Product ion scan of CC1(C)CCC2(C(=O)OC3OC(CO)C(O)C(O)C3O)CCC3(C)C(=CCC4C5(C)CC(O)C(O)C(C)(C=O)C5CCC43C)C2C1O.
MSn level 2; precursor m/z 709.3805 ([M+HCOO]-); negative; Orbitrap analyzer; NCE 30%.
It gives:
59.0133[0.06]
207.0502[0.06]
457.3311[0.09]
501.3197[1.00]
